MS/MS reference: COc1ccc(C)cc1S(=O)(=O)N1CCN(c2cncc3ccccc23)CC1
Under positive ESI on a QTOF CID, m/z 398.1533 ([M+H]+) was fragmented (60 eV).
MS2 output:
dominant, above 30% of base peak: 143.074 157.077 [C10H9N2+] 171.092 [C11H11N2+]
intermediate, 5-30%: 129.058 [C9H7N+] 130.066 [C9H8N+] 155.061 [C10H7N2+] 156.072 169.077 [C11H9N2+] 170.085 212.119 [C13H14N3+]
minor, below 5%: 168.082 [C12H10N+] 183.092 [C12H11N2+]
